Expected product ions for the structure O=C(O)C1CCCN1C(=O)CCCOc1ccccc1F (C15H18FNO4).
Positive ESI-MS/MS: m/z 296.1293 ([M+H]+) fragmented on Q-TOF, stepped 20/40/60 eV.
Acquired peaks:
m/z	I(rel)
69.0343	2
70.0660	18
95.0297	4
114.0557	12
116.0713	60
125.0406	8
139.0562	5
163.0563	3
181.0668	31
184.0979	100
250.1242	4
296.1298	21
